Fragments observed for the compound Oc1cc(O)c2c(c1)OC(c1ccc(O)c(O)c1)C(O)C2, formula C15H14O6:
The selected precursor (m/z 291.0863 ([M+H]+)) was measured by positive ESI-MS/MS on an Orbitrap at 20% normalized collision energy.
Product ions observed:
"123.0439","48" "139.0388","100" "147.0439","15" "151.0388","3" "163.0387","2" "165.0544","24" "169.0494","3" "207.0648","11" "291.0855","3"
